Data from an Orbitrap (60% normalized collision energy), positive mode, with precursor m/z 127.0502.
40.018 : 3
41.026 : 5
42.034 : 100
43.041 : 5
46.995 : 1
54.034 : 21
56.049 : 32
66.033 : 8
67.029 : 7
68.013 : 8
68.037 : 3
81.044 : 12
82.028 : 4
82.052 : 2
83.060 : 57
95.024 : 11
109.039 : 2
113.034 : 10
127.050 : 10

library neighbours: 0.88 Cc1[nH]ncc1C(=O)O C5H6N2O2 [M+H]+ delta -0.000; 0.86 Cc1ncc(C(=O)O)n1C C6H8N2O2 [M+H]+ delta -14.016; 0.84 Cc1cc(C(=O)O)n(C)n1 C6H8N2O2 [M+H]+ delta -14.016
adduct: [M+H]+
neutral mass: 126.0429
formula: C5H6N2O2
neutral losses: CO2 (carbon dioxide) to 83.060, CH2O2 (formic acid (or H2O + CO)) to 81.044
smiles: Cn1cncc1C(=O)O
